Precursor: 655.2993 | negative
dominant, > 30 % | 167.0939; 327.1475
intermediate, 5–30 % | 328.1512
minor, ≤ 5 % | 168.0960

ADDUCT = [2M-H]-
FORMULA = C17H20N4O3
PRECURSOR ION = C34H39N8O6-
GROUPS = amide, benzene ring, piperidine
SMILES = O=C(Cc1ccc2c(c1)CCO2)N1CCCC(c2nc(=O)[nH][nH]2)C1
NAME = 5-{1-[2-(2,3-dihydro-1-benzofuran-5-yl)acetyl]piperidin-3-yl}-2,3-dihydro-1H-1,2,4-triazol-3-one
INSTRUMENT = Bruker timsTOF Pro 2
COLLISION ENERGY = stepped 20/40/60 eV
CCS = 248.5
